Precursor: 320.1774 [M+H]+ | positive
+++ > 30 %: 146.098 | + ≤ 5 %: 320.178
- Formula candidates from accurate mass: C9H24ClF2N7O (+0.7 ppm), C17H22FN3O2 (+1.6 ppm), C15H21F4N3 (+9.3 ppm); 21 CHNOPSFCl formulas within 10 ppm
- Which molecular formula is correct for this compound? C17H22FN3O2
- Fragment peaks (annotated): 146.098 C7H13FNO+
- Structure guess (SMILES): Cc1ccccc1Cc1noc(CN2CCCC(F)(CO)C2)n1
- Instrument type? Bruker timsTOF Pro 2
- Collision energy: 20 eV
- Collision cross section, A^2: 171.1
